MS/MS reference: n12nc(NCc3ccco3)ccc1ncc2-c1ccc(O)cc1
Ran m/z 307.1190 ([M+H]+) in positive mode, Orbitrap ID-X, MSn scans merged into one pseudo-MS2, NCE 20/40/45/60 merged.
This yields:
strong (>30%): 226.0852 227.0930 [C12H11N4O+] 307.1192 [C17H15N4O2+]
medium (5-30%): 81.0334 [C5H5O+] 107.0488 134.0598 199.0741 212.0822 [C12H10N3O+]
